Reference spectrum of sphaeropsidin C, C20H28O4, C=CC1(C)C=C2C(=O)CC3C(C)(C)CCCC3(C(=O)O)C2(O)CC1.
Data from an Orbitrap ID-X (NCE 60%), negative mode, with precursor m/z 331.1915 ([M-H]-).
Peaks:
m/z	intensidade	atribuição
60.9931	0.06
143.0501	0.28	C10H7O-
158.0742	0.05
171.0815	0.23	C12H11O-
183.0815	0.06	C13H11O-
185.0969	0.12	C13H13O-
197.0967	1.00	C14H13O-
201.1282	0.13	C14H17O-
212.1210	0.05	C15H16O-
213.1279	0.34	C15H17O-
214.1353	0.06	C15H18O-
227.1432	0.29	C16H19O-
239.1433	0.18	C17H19O-
241.1589	0.39	C17H21O-
253.1585	0.25	C18H21O-
269.1899	0.62	C19H25O-
